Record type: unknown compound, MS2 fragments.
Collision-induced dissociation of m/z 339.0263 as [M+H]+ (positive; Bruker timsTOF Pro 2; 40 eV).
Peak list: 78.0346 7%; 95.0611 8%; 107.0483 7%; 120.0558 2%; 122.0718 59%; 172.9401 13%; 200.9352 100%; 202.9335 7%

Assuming [M+H]+, subtracting the adduct gives 339.0263 - 1.0073 = 338.0190 Da for the neutral.
Allowing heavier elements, C13H12BrFN4O fits at +3.5 ppm (RDBE 9).
Sub-formulas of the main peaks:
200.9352 C7H3BrFO+, loss of C6H10N4
172.9401 C6H3BrF+, loss of C7H10N4O
122.0718 C6H8N3+, loss of C7H5BrFNO
In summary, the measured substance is O=C(NC1(c2nnc[nH]2)CCC1)c1ccc(F)cc1Br, of composition C13H12BrFN4O.
